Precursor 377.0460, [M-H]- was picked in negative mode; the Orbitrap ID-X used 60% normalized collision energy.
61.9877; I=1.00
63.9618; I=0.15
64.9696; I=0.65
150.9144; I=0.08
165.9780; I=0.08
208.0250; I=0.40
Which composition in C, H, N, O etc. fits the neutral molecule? C17H18N2O2S3
Which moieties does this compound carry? sulfonamide; benzene ring; thiophene; thiazole
Connectivity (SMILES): c1(S(=O)(=O)NCc2ccccc2)cc(-c2nc(C(C)C)cs2)cs1
What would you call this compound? N-BENZYL-4-[4-(PROPAN-2-YL)-1,3-THIAZOL-2-YL]THIOPHENE-2-SULFONAMIDE
